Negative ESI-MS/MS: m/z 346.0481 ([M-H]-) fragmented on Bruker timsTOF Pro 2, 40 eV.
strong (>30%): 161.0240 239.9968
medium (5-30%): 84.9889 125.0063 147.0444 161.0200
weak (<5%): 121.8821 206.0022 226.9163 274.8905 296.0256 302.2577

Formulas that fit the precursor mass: C13H12F3N3O3S (+0.7 ppm), C19H13N3S2 (+0.8 ppm), C8H16ClFN5O5P (-2.3 ppm), C12H11F2N3O7 (-3.3 ppm); 107 CHNOPSFCl formulas within 10 ppm. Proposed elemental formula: C13H12F3N3O3S. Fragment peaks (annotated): 239.9968 C7H5F3NO3S-; 125.0063 C6H5OS-; 84.9889 CF3O-. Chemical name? 3-{1-[4-(trifluoromethoxy)benzenesulfonyl]azetidin-3-yl}-1H-pyrazole. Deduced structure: O=S(=O)(c1ccc(OC(F)(F)F)cc1)N1CC(c2cc[nH]n2)C1.
